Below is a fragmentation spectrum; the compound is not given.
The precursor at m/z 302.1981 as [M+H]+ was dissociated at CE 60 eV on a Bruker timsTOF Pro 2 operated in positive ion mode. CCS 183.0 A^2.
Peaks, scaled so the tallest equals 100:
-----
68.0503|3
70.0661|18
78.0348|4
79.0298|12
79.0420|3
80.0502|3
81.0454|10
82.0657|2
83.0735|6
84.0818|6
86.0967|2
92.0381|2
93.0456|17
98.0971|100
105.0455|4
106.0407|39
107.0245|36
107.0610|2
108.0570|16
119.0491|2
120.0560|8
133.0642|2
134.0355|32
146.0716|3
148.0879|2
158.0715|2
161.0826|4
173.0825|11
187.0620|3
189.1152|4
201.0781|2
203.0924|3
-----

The [M+H]+ assignment implies a neutral mass of 302.1981 - 1.0073 = 301.1908 Da.
Within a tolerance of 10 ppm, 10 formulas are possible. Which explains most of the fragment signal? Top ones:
C16H23N5O +1.9 ppm, 100%
C13H24FN5O2 -1.9 ppm, 58%
C14H28N3O2P -3.6 ppm, 58%
C15H27NO5 +6.3 ppm, 50%
C13H27N5OS -9.3 ppm, 57%
Final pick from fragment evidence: C16H23N5O, at +1.9 ppm, RDBE 8.
Consistent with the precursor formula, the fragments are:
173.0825 C9H9N4+, loss of C7H15NO
120.0560 C6H6N3+, loss of C10H18N2O
98.0971 C6H12N+, loss of C10H12N4O
93.0456 C5H5N2+, loss of C11H19N3O
81.0454 C4H5N2+, loss of C12H19N3O
79.0298 C4H3N2+, loss of C12H21N3O
70.0661 C4H8N+, loss of C12H16N4O
Substructure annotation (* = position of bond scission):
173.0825 *Nc1ccc2nnc(C(C)C)n2c1
120.0560 *c1ccc2nnc(*)n2c1
98.0971 *CN(CC)C1CC1
Solution: 2-[cyclopropyl(ethyl)amino]-N-[3-(propan-2-yl)-[1,2,4]triazolo[4,3-a]pyridin-6-yl]acetamide (C16H23N5O), SMILES CCN(CC(=O)Nc1ccc2nnc(C(C)C)n2c1)C1CC1.
